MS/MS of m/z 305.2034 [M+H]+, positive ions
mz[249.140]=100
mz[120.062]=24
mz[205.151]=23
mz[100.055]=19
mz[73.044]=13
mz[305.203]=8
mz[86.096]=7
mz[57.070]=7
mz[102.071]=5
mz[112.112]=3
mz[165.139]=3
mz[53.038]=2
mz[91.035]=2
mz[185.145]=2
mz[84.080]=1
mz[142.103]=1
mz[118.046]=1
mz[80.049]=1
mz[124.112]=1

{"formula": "C15H26F2N2O2", "neutral_losses": "C4H8 (butene) to 249.140, C5H8O2 (a Boc group, as isobutene + CO2) to 205.151", "smiles": "CC(C)(C)OC(=O)N1CCC(N2CCCCC2)C(F)(F)C1", "instrument": "Orbitrap ID-X", "collision_energy": "merged NCE 20/30/60"}
